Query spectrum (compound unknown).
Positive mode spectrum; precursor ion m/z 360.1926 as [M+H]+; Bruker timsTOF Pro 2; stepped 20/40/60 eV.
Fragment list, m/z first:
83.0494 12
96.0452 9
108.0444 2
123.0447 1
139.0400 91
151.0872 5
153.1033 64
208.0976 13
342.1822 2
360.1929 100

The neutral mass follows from [M+H]+ as 360.1926 - 1.0073 = 359.1853 Da.
We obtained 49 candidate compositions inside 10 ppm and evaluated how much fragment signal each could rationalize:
C12H25N9O2S +0.4 ppm, 100%
C16H26FN3O5 -0.9 ppm, 100%
C19H25N3O4 +2.3 ppm, 100%
C14H26ClN7O2 +4.7 ppm, 100%
Fragment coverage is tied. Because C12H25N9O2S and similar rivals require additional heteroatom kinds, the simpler C19H25N3O4 is chosen (+2.3 ppm; RDBE 9).
Fragment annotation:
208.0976 C11H14NO3+, loss of C8H12N2O
153.1033 C8H13N2O+, loss of C11H13NO3
151.0872 C8H11N2O+, loss of C11H15NO3
139.0400 C7H7O3+, loss of C12H19N3O
96.0452 C5H6NO+, loss of C14H20N2O3
83.0494 C5H7O+, loss of C14H19N3O3
Here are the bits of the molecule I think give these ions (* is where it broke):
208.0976 *C1CCN(C(=O)c2oc(CO)cc2C)C1
153.1033 *Oc1ccnc(CN(C)C)c1
151.0872 *Oc1ccnc(CN(C)C)c1
139.0400 *C(=O)c1oc(CO)cc1C
Here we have {5-[3-({2-[(dimethylamino)methyl]pyridin-4-yl}oxy)pyrrolidine-1-carbonyl]-4-methylfuran-2-yl}methanol, C19H25N3O4, whose SMILES is Cc1cc(CO)oc1C(=O)N1CCC(Oc2ccnc(CN(C)C)c2)C1.
